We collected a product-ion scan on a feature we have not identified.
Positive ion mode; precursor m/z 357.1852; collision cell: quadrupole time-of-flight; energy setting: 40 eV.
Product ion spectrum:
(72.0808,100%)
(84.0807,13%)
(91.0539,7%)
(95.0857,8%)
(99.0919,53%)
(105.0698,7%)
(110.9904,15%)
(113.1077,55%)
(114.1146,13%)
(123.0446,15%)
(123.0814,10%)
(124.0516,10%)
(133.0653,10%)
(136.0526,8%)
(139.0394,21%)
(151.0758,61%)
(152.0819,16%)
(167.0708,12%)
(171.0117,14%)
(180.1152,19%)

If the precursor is [M+H]+, then M = 357.1852 - 1.0073 = 356.1779 Da.
Mass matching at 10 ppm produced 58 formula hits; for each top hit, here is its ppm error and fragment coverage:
C17H26ClFN4O 0.0 ppm, 97%
C16H26FN4O2P +0.5 ppm, 97%
C17H28N2O4S +2.7 ppm, 100%
Fragment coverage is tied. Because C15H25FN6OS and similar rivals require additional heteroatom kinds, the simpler C17H28N2O4S is chosen (+2.7 ppm; RDBE 5).
Fragment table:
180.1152 C11H16O2+, loss of C6H13N2O2S
151.0758 C9H11O2+, loss of C8H18N2O2S
123.0814 C8H11O+, loss of C9H18N2O3S
113.1077 C6H13N2+, loss of C11H16O4S
99.0919 C5H11N2+, loss of C12H18O4S
84.0807 C5H10N+, loss of C12H19NO4S
72.0808 C4H10N+, loss of C13H19NO4S
Answer: C17H28N2O4S, CCOc1cc(S(=O)(=O)N2CCN(CC)CC2)c(OCC)cc1C
